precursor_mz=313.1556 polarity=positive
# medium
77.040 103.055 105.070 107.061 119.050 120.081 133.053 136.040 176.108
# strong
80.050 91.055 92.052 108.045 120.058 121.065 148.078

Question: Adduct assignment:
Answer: [M+H]+
Question: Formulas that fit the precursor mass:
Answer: C18H20N2O3 (+3.0 ppm), C16H22F2N2S (+3.7 ppm), C16H17FN6 (-5.0 ppm), C14H26ClFO4 (-6.5 ppm), C13H18F2N6O (-8.6 ppm); 36 CHNOPSFCl formulas within 10 ppm
Question: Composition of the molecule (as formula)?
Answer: C18H20N2O3
Question: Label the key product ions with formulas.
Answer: 120.058 C8H8O+, 108.045 C6H6NO+, 80.050 C5H6N+
Question: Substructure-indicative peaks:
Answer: 91.055 = benzyl/tropylium; 77.040 = phenyl
Question: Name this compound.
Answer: 2-(7-ethoxy-1,2,3,4-tetrahydroisoquinolin-2-yl)-2-(pyridin-3-yl)acetic acid
Question: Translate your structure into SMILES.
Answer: c1(OCC)ccc2c(c1)CN(C(C(=O)O)c1cccnc1)CC2
Question: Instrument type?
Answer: Bruker timsTOF Pro 2
Question: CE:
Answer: 60 eV
Question: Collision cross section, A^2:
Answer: 176.4
